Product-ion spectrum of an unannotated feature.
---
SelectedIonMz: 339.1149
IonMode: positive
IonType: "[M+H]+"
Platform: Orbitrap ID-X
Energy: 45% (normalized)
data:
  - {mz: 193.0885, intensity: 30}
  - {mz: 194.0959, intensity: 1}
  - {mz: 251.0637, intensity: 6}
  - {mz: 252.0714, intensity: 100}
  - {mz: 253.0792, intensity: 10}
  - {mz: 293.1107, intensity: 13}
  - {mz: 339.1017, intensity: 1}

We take [M+H]+, so the intact neutral weighs 339.1149 - 1.0073 = 338.1076 Da.
At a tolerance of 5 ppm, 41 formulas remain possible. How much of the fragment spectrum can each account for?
C9H16F2N8O2S -2.6 ppm, 100%
C19H18N2O2S -3.8 ppm, 100%
C15H14N8S +4.2 ppm, 92%
Candidate C19H18N2O2S preferred (-3.8 ppm, RDBE 12); candidates such as C9H16F2N8O2S achieve the same coverage only with more heteroatom kinds.
Explaining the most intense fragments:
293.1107 C18H17N2S+, loss of formic acid (or H2O + CO) (CH2O2)
253.0792 C15H13N2S+, loss of C4H6O2
252.0714 C15H12N2S+, loss of C4H7O2
251.0637 C15H11N2S+, loss of C4H8O2
Annotation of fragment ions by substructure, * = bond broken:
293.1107 *C(CC)Sc1nc(-c2ccccc2)c(-c2ccccc2)[nH]1
253.0792 *Sc1nc(-c2ccccc2)c(-c2ccccc2)[nH]1
252.0714 *Sc1nc(-c2ccccc2)c(-c2ccccc2)[nH]1
251.0637 *Sc1nc(-c2ccccc2)c(-c2ccccc2)[nH]1
This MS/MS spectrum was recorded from CCC(Sc1nc(-c2ccccc2)c(-c2ccccc2)[nH]1)C(=O)O, which has the formula C19H18N2O2S.
